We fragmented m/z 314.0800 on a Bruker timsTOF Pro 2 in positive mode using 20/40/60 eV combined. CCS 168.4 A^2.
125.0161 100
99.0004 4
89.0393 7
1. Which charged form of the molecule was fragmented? [M+H]+
2. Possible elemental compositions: C9H13F2N3O7 (+1.8 ppm), C12H21ClFNOS2 (-3.2 ppm), C14H16ClNO5 (+3.3 ppm), C8H16F4NO5P (+8.0 ppm), C15H11N3O5 (+9.1 ppm); 60 CHNOPSFCl formulas within 10 ppm
3. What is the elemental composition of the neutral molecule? C14H16ClNO5
4. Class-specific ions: 125.0161 = chlorobenzyl
5. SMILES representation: O=C(O)CN(Cc1ccc(Cl)cc1)C(=O)C1COCCO1
